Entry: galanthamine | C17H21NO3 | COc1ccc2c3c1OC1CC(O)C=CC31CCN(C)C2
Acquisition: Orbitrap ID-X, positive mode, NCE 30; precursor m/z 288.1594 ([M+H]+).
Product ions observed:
Tall: [213.091, 231.102]
Medium: [58.065, 197.096, 198.068, 203.107, 209.096, 225.091, 270.149, 288.159]
Short: [44.050, 55.018, 151.099, 175.076, 179.086, 181.101, 199.075, 255.125]
